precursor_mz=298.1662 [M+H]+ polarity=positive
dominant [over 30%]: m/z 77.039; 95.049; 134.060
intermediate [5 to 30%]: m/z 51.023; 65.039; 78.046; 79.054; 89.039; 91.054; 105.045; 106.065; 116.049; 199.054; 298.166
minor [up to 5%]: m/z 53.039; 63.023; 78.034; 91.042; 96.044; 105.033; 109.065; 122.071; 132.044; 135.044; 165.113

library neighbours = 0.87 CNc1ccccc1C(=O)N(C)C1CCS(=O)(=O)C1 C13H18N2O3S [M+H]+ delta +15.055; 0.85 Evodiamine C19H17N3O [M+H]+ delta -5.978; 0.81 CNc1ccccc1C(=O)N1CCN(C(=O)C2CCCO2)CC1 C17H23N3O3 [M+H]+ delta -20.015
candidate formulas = C16H19N5O (-0.1 ppm), C8H21ClFN9 (-1.1 ppm), C13H28FNOS2 (-2.4 ppm), C15H23NO5 (+4.4 ppm); 9 CHNOPSFCl formulas within 5 ppm
formula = C16H19N5O
precursor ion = C16H20N5O+
fragments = 134.060 C8H8NO+, 106.065 C7H8N+, 77.039 C6H5+
smiles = C1CN(c2cnccn2)CCN1C(=O)c1ccccc1NC
instrument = Orbitrap ID-X, MSn scans merged into one pseudo-MS2
collision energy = merged NCE 15/20/30/40/60
